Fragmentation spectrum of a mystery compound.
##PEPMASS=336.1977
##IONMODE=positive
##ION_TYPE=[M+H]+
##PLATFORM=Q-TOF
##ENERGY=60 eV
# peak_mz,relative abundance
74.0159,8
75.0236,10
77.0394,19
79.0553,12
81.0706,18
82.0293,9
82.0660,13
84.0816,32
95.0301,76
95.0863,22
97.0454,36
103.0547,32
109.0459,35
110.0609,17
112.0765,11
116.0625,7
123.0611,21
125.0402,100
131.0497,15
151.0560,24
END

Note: [M+H]+ assumed; M = 336.1977 - 1.0073 = 335.1904 Da.
There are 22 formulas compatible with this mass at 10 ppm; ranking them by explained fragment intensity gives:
C19H26FNO3 +2.2 ppm, 100%
C17H23F2N5 -5.2 ppm, 90%
C12H26FN7OS +0.2 ppm, 84%
C12H23F2N7O2 +6.8 ppm, 84%
C14H24F3N5O -8.6 ppm, 84%
Fragment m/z 112.0765 (C6H10NO+) is derivable from C19H26FNO3 only; C17H23F2N5 lacks the atoms for it.
C19H26FNO3 (+2.2 ppm, RDBE 7) gives the best fit to the product ions.
How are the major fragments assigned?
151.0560 C9H8FO+, loss of C10H19NO2
125.0402 C7H6FO+, loss of C12H21NO2
109.0459 C7H6F+, loss of C12H21NO3; fluorobenzyl
103.0547 C8H7+, loss of C11H20FNO3
97.0454 C6H6F+, loss of C13H21NO3
95.0301 C6H4F+, loss of C13H23NO3
84.0816 C5H10N+, loss of C14H17FO3; tetrahydropyridinium (piperidine type)
These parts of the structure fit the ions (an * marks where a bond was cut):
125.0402 *C(*)Oc1ccccc1F
97.0454 *c1ccccc1F
95.0301 *c1ccccc1F
84.0816 *C1CCN(*)CC1
So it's O=C(CC1CCCCC1O)N1CCC(Oc2ccccc2F)CC1, which fits C19H26FNO3.
